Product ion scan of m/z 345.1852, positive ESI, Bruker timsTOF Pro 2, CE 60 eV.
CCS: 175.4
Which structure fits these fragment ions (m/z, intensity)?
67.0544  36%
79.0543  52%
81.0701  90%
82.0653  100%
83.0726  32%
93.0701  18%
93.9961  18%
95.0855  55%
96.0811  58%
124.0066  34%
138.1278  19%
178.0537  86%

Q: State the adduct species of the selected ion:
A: [M+H]+
Q: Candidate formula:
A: C16H28N2O4S
Q: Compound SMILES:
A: COC(=O)C1CCN(S(=O)(=O)N2C(C)CC3CCCCC32)CC1
Q: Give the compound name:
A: methyl 1-[(2-methyl-octahydro-1H-indol-1-yl)sulfonyl]piperidine-4-carboxylate
